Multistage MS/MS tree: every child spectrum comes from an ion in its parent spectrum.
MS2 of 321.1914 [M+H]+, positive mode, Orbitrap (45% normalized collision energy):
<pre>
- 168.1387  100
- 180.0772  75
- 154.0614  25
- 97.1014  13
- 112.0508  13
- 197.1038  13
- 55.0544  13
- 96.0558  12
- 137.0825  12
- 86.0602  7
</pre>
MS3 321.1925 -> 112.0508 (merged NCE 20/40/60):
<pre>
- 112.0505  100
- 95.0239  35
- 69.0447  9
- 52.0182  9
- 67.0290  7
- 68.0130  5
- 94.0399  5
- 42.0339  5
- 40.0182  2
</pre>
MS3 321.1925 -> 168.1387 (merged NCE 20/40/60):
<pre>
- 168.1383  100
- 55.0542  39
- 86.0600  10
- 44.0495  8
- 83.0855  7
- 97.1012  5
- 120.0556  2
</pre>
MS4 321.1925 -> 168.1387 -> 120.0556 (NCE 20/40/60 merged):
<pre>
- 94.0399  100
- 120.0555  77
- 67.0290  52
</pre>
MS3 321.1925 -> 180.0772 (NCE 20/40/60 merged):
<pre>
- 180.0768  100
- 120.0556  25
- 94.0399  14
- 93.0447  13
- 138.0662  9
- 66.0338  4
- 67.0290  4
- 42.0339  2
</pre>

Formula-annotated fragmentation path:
C16H25N4O3+ -(C12H19NO2)-> C4H6N3O+
C16H25N4O3+ -(C6H7N3O2)-> C10H18NO+
C16H25N4O3+ -(C8H15NO)-> C8H10N3O2+
Question: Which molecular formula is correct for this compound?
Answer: C16H24N4O3
Question: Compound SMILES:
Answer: COC(=O)c1nccc(NCCNC(=O)CC2CCCCC2)n1
